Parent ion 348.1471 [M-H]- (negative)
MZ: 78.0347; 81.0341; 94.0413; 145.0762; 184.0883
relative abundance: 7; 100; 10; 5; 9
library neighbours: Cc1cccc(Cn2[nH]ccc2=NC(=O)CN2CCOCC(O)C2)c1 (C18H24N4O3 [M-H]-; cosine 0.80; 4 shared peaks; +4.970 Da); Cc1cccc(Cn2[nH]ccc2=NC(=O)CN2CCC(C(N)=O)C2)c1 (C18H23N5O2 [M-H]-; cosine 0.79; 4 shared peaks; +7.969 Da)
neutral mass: 349.1539
formula: C19H19N5O2
fragments: 184.0883 C11H10N3-, 94.0413 C4H4N3-, 78.0347 C5H4N-
smiles: Cc1cccc(Cn2nccc2NC(=O)C(=O)NCc2cccnc2)c1
instrument: Bruker timsTOF Pro 2
collision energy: 60 eV
ccs: 188.1
